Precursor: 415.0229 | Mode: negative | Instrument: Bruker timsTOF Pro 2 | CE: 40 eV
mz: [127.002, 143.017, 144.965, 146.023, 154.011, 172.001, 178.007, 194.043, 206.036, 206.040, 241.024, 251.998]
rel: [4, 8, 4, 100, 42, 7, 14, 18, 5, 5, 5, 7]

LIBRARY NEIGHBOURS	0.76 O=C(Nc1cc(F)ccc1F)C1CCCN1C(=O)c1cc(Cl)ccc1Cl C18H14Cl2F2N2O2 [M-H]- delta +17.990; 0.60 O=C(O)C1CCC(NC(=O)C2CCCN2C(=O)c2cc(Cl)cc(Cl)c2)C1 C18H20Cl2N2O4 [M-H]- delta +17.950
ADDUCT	[M-H]-
FORMULA	C18H13Cl2F3N2O2
GROUPS	amide, benzene ring, pyrrolidine, aryl fluoride, aryl chloride
SMILES	C1CCC(C(=O)Nc2ccc(F)c(F)c2F)N1C(=O)c1cc(Cl)ccc1Cl
